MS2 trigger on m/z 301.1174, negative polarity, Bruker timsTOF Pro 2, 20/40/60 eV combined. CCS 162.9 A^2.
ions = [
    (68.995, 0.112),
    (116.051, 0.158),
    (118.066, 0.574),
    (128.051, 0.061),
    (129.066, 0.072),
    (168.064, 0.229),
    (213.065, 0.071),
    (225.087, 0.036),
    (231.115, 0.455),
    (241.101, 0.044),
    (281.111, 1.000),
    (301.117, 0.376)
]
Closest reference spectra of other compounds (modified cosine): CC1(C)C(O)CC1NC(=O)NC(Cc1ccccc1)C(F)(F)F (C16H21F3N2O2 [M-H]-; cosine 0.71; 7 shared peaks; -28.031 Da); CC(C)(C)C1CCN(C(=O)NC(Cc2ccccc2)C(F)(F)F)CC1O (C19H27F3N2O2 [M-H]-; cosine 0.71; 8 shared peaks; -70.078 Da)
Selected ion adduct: [M-H]-
Which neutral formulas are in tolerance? C10H23ClN2O6 (+0.7 ppm), C14H17F3N2O2 (+1.5 ppm), C7H14F4N8O (+6.6 ppm); 38 CHNOPSFCl formulas within 10 ppm
Best-fit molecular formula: C14H17F3N2O2
Annotate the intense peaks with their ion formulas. 281.111 C14H15F2N2O2-, 231.115 C13H15N2O2-, 118.066 C8H8N-
Groups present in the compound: alcohol, urea, benzene ring, pyrrolidine, trifluoromethyl
Suggested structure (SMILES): FC(F)(F)C(Cc1ccccc1)NC(=O)N1CCC(O)C1
